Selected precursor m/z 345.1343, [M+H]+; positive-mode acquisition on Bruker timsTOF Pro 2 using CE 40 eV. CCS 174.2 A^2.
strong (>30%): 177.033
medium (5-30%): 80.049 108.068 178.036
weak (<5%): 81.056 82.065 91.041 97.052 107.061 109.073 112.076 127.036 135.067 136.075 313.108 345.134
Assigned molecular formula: C15H16F4N4O. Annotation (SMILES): c1c(C(F)(F)F)ccc(F)c1CN1CC(OC)C(c2c[nH]nn2)C1.
